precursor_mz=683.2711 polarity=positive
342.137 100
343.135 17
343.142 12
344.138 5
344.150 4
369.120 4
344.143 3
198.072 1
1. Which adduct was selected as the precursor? [2M+H]+
2. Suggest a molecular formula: C17H19N5OS
3. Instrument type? Bruker timsTOF Pro 2
4. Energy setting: 20 eV
5. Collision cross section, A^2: 278.0
